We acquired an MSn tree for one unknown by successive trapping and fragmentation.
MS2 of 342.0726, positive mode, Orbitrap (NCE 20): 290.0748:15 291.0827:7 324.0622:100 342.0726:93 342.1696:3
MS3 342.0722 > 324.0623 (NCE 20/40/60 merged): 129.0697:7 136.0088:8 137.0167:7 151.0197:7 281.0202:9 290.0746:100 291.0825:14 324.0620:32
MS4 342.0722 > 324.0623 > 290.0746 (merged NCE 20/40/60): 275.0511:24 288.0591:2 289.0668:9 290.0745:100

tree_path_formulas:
C17H16N3OS2+ -(H2O)-> C17H14N3S2+ -(H2S)-> C17H12N3S+
{"adduct": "[M+H]+", "formula": "C17H15N3OS2", "smiles": "CC(O)(CNc1nc2cnccc2s1)c1cc2ccccc2s1"}
